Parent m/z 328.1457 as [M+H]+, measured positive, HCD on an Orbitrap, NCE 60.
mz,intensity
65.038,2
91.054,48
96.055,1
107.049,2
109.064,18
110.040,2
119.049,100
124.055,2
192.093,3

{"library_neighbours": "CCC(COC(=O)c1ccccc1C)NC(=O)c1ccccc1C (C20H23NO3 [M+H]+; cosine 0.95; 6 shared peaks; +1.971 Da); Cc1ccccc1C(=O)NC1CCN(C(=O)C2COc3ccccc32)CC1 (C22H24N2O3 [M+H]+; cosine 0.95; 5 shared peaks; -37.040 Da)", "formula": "C18H18FN3O2", "groups": "amide; benzene ring; aryl fluoride", "smiles": "CC(CC(=O)Nc1ccc(F)cc1)=NNC(=O)c1ccccc1C"}
